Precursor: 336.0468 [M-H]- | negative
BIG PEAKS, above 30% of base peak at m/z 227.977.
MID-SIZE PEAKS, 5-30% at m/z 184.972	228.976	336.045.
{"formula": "C13H16BrN5O", "fragments": "227.977 C7H7BrN3O-; 184.972 C6H6BrN2-", "groups": "amide; imidazole; pyrazole; aryl bromide", "smiles": "Cc1nc(CNC(=O)c2[nH]nc(C3CC3)c2Br)[nH]c1C", "name": "4-bromo-3-cyclopropyl-N-[(4,5-dimethyl-1H-imidazol-2-yl)methyl]-1H-pyrazole-5-carboxamide", "instrument": "Bruker timsTOF Pro 2", "collision_energy": "20 eV", "ccs": "185.3"}
